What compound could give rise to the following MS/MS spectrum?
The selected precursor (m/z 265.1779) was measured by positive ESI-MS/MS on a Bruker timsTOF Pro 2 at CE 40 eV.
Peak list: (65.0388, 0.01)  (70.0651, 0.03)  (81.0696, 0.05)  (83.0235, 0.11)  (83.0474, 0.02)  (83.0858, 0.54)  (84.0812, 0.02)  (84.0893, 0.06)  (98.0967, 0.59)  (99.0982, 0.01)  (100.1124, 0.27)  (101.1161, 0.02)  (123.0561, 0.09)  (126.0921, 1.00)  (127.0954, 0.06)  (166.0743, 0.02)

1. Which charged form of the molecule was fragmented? [M+H]+
2. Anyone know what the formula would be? C12H20N6O
3. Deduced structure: CCC1CCCN1C(=O)NCc1nnnn1C1CC1
4. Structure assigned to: N-[(1-cyclopropyl-1H-1,2,3,4-tetrazol-5-yl)methyl]-2-ethylpyrrolidine-1-carboxamide
